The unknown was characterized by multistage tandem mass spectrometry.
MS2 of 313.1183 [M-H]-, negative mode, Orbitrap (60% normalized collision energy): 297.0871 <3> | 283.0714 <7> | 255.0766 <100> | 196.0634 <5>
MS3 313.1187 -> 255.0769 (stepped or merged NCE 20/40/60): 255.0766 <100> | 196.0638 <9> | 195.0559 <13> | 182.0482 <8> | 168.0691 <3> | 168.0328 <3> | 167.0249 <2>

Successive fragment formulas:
C17H17N2O4- -(C3H6O)-> C14H11N2O3-
Suggest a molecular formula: C17H18N2O4. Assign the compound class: Indoles and derivatives / Pyridoindoles. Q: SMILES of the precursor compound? CCc1c(C(=O)OC)ncc2[nH]c3cc(OC)c(OC)cc3c12. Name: DMCM.
